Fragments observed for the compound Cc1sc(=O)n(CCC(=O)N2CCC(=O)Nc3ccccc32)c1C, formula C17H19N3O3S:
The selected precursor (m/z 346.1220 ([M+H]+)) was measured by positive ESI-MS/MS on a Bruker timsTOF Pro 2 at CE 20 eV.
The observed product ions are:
s (30-100%): 184.043 [C8H10NO2S+]. m (5-30%): 346.123 [C17H20N3O3S+],217.097 [C12H13N2O2+],142.033 [C6H8NOS+]. w (0-5%): 145.076 [C9H9N2+],130.033 [C5H8NOS+].
